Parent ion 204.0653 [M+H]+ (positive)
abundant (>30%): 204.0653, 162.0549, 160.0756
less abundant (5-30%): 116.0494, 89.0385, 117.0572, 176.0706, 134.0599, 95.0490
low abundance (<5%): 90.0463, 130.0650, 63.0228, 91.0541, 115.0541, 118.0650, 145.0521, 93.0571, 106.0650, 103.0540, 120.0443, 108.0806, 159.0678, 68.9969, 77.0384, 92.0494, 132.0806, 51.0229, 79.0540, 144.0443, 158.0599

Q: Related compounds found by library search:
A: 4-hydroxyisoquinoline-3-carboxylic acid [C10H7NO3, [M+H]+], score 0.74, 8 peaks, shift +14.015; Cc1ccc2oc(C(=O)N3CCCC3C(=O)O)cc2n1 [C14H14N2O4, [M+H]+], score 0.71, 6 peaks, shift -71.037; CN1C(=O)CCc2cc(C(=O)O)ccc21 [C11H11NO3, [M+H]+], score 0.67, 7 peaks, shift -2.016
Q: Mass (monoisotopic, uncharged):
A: 203.0582
Q: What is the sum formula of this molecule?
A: C11H9NO3
Q: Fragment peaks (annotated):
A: 176.0706 C10H10NO2+; 162.0549 C9H8NO2+; 160.0756 C10H10NO+; 130.0650 C9H8N+; 117.0572 C8H7N+; 116.0494 C8H6N+
Q: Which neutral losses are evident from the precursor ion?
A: CO (carbon monoxide) to 176.0706, CO2 (carbon dioxide) to 160.0756
Q: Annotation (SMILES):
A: Cn1c(C(=O)O)cc(=O)c2ccccc21
Q: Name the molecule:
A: 1-Methyl-4-oxo-1,4-dihydroquinoline-2-carboxylic acid
Q: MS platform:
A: Orbitrap ID-X, MSn scans merged into one pseudo-MS2
Q: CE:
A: stepped or merged NCE 20/40/45/60
